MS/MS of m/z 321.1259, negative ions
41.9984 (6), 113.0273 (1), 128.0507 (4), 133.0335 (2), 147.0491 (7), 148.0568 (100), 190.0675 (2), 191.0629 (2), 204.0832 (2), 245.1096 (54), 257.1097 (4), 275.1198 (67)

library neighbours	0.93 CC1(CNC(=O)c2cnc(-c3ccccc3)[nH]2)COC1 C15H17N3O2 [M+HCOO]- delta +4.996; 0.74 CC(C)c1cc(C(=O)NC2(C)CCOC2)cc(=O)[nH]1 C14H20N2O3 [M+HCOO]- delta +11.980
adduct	[M+HCOO]-
formula	C15H17FN2O2
neutral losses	CH2O2 (formic acid from the adduct) to 275.1198
diagnostic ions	41.9984 = cyanate
groups	amide, alcohol, benzene ring, indole, aryl fluoride
smiles	Cc1cc(F)cc2[nH]c(C(=O)NC3(CCO)CC3)cc12
instrument	Orbitrap ID-X, MSn scans merged into one pseudo-MS2
collision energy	NCE 15/20/40/60 merged
